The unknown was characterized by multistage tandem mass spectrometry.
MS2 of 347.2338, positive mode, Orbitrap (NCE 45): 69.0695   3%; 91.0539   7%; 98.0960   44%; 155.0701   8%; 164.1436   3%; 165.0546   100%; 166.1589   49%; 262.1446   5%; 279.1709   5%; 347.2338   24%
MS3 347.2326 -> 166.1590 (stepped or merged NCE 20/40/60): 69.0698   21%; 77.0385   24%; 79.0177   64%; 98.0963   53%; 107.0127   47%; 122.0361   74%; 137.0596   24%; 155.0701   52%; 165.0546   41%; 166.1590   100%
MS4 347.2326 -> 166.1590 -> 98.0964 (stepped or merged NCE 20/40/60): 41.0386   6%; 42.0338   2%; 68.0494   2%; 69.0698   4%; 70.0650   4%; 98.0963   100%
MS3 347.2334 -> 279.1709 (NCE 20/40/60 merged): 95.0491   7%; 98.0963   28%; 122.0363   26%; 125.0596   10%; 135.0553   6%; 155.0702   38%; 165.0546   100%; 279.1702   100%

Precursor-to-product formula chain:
C20H31N2O3+ -(C9H11NO3)-> C11H20N+ -(C5H8)-> C6H12N+
C20H31N2O3+ -(C5H8)-> C15H23N2O3+
Question: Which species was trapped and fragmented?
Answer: [M+H]+
Question: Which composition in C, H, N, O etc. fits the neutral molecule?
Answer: C20H30N2O3
Question: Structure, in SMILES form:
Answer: COc1cc(OC)cc(C(=O)NCC2CCN(C3CCCC3)CC2)c1
